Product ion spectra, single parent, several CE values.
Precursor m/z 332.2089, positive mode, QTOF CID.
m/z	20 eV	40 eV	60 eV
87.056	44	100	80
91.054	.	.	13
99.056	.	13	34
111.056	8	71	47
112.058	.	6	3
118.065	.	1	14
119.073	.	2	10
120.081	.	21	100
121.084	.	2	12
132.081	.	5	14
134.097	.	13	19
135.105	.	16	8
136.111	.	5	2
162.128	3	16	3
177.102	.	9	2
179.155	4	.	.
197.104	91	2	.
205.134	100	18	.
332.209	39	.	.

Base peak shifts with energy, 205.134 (C12H17N2O+) first, then 120.081 (C8H10N+) at the top of the ramp.
Q: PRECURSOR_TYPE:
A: [M+H]+
Q: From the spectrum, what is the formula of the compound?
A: C17H25N5O2
Q: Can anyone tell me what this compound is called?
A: 1-{2-[ethyl(2-methylphenyl)amino]ethyl}-3-[2-(3-methyl-1,2,4-oxadiazol-5-yl)ethyl]urea
Q: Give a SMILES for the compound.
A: CCN(CCNC(=O)NCCc1nc(C)no1)c1ccccc1C
